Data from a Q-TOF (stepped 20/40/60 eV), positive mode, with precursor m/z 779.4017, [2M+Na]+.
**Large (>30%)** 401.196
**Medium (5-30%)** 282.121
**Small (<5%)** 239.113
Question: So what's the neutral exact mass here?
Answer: 378.2056
Question: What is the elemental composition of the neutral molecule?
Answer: C22H26N4O2
Question: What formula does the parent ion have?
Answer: C44H52N8NaO4+
Question: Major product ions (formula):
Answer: 401.196 C22H26N4NaO2+; 282.121 C14H17N3NaO2+
Question: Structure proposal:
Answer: NC(=O)N1CCC(C(=O)Nc2ccccc2CN2CCc3ccccc32)CC1
